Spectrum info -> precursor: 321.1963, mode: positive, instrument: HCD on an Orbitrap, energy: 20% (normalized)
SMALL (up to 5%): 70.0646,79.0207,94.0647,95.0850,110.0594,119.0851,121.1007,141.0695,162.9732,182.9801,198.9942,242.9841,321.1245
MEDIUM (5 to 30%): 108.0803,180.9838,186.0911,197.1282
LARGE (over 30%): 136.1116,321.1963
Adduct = [M+H]+
Neutral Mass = 320.1889
Precursor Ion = C21H25N2O+
Fragments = 186.0911 C12H12NO+; 141.0695 C11H9+; 136.1116 C9H14N+; 108.0803 C7H10N+
Formula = C21H24N2O
Rdbe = 11
Groups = amide; benzene ring
Smiles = CC(=NNC(=O)Cc1cccc2ccccc12)C1CC2CCC1C2
